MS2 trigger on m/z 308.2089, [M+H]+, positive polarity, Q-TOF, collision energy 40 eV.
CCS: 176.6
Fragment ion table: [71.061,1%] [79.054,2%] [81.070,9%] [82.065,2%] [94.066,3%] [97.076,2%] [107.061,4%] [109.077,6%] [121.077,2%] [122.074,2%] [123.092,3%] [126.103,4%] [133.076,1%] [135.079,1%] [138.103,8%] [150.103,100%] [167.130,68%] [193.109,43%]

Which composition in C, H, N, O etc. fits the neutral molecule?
C15H25N5O2
Deduced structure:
Cc1cc(CNC(=O)NC2(CO)CCCC2)nc(N(C)C)n1
